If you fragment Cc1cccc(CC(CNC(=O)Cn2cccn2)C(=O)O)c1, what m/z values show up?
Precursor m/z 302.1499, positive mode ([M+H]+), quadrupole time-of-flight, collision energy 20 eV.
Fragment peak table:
w, 0-5%: 109.0399 [C5H5N2O+]. m, 5-30%: 81.0450 [C4H5N2+],131.0860 [C10H11+],138.0665 [C6H8N3O+],216.1026 [C13H14NO2+],284.1400 [C16H18N3O2+],302.1491 [C16H20N3O3+]. s, 30-100%: 126.0667 [C5H8N3O+],159.0812 [C11H11O+].
